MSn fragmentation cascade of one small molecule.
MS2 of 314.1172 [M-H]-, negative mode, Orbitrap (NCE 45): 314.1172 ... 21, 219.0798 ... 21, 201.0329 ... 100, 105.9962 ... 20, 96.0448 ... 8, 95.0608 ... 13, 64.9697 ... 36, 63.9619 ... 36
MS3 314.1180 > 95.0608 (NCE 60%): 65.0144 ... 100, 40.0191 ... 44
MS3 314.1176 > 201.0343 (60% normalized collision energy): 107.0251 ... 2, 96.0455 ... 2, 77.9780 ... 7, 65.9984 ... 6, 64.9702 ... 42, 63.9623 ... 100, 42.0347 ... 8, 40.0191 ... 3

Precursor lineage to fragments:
C13H20N3O4S- -(C8H13NO4S)-> C5H7N2-
C13H20N3O4S- -(C6H11NO)-> C7H9N2O3S-
Q: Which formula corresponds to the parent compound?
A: C13H21N3O4S
Q: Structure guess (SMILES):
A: Cc1noc(C)c1S(=O)(=O)NC1CN(C2CCOCC2)C1
